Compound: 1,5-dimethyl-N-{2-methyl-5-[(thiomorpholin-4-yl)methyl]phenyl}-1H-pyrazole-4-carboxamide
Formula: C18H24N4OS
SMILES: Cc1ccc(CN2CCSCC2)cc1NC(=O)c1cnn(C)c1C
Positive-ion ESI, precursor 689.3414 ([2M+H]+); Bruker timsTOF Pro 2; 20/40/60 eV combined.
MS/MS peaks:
mass/charge:
123.053 123.057 242.128 345.174
Relative intensity:
30 10 5 100
label:
[C6H7N2O+] - [C14H16N3O+] [C18H25N4OS+]
